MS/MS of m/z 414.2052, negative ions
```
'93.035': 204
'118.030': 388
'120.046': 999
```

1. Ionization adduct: [M+HCOO]-
2. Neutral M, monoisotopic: 369.2052
3. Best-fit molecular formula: C21H27N3O3
4. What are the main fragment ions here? 120.046 C7H6NO-; 118.030 C7H4NO-; 93.035 C6H5O-
5. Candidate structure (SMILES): Cc1noc(C)c1CC(=O)NC1CC2(CCN(C)CC2)Oc2ccccc21
6. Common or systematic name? 2-(3,5-dimethyl-1,2-oxazol-4-yl)-N-{1'-methyl-3,4-dihydrospiro[1-benzopyran-2,4'-piperidin]-4-yl}acetamide
7. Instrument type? Bruker timsTOF Pro 2
8. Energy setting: 60 eV
9. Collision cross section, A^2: 203.4
